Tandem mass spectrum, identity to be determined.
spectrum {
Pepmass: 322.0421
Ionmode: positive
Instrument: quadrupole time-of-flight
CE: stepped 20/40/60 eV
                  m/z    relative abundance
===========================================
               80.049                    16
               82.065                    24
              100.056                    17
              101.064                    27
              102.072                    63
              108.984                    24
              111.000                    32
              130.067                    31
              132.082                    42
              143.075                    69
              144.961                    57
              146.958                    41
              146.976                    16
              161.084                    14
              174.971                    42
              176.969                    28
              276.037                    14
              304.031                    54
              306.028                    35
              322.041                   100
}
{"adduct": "[M+H]+", "formula": "C13H14Cl2FNO3", "smiles": "O=C(COc1ccc(Cl)c(Cl)c1)N1CC(F)CC1CO"}
